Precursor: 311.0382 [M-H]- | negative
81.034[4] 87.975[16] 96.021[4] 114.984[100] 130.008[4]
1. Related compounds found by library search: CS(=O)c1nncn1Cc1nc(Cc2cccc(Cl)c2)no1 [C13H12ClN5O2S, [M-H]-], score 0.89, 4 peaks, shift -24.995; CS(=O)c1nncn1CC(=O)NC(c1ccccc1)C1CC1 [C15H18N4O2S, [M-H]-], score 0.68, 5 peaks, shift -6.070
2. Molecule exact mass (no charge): 312.0448
3. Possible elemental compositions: C12H13ClN4O2S (+2.2 ppm), C18H8N4S (-4.8 ppm), C9H11ClF2N4O4 (+5.7 ppm); 80 CHNOPSFCl formulas within 10 ppm
4. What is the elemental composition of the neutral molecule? C12H13ClN4O2S
5. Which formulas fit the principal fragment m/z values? 130.008 C3H4N3OS-
6. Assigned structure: CS(=O)c1nncn1CC(=O)NCc1ccc(Cl)cc1
7. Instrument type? Bruker timsTOF Pro 2
8. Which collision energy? 60 eV
9. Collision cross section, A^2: 175.9
